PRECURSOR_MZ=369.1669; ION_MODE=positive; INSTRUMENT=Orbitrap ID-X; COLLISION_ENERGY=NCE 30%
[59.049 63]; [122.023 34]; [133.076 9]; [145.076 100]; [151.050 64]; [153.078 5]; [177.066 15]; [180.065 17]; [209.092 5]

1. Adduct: [M+H]+
2. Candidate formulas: C18H20N6O3 (-0.2 ppm), C11H26ClN8O2P (-2.3 ppm), C15H27ClF2N4S (-4.6 ppm), C16H25N4O4P (-4.7 ppm); 39 CHNOPSFCl formulas within 5 ppm
3. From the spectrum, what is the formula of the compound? C18H20N6O3
4. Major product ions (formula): 151.050 C7H7N2O2+, 122.023 C6H4NO2+, 59.049 C3H7O+
5. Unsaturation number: 12
6. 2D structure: COCCOc1cc(C(=O)NCc2nnnn2-c2ccc(C)cc2)ccn1
